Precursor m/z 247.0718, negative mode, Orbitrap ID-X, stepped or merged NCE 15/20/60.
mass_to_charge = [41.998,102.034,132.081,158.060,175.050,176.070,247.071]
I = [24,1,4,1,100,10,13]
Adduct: [M-H]-
Neutral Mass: 248.0797
Precursor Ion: C12H11N2O4-
Fragments: 176.070 C10H10NO2-; 175.050 C9H7N2O2-; 41.998 CNO-
Diagnostic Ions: 41.998 = cyanate
Formula: C12H12N2O4
Rdbe: 8
Class: Organoheterocyclic compounds > Azolidines > Imidazolidines
Groups: carboxylic acid, imide, urea, benzene ring
Smiles: O=C(O)CCC1(c2ccccc2)NC(=O)NC1=O
